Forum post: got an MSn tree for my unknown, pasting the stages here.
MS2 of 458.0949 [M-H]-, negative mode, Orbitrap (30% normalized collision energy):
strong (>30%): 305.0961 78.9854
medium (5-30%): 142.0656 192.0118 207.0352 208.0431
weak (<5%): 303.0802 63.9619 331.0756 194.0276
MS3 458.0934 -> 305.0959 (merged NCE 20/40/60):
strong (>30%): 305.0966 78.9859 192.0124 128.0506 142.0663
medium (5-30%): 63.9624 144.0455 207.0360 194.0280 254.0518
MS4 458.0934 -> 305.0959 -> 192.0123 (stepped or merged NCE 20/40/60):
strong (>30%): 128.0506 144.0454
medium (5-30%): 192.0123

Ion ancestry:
C22H21ClN3O4S- -(C7H4ClNO)-> C15H17N2O3S- -(C6H11NO)-> C9H6NO2S-
Formula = C22H22ClN3O4S
Smiles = O=C(CS(=O)(=O)c1cn(CC(=O)N2CCCC2)c2ccccc12)Nc1cccc(Cl)c1
